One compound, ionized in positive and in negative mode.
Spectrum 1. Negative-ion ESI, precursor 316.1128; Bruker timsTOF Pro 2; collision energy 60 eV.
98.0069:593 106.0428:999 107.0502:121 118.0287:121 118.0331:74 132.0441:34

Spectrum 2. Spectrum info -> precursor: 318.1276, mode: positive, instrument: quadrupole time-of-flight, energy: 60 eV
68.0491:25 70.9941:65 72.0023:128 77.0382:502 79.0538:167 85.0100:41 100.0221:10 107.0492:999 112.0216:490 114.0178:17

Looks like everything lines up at 317.1201 from 316.1128 as [M-H]-; 317.1203 from 318.1276 as [M+H]+ neutral.
Which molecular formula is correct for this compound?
C16H19N3O2S
What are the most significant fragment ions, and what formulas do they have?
from the [M-H]- precursor, 132.0441 C8H6NO-, 118.0287 C7H4NO-, 107.0502 C7H7O-, 98.0069 C4H4NS-
Proposed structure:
Cc1csc(CNC(=O)N(Cc2cccc(O)c2)C2CC2)n1
